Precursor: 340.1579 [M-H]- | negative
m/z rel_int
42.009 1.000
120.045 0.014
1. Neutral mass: 341.1652
2. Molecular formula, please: C18H20FN5O
3. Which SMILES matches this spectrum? CCCn1nnnc1NCc1ccccc1OCc1ccc(F)cc1
4. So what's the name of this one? N-{2-[(4-fluorobenzyl)oxy]benzyl}-1-propyl-1H-tetrazol-5-amine
5. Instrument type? Orbitrap ID-X
6. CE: NCE 60
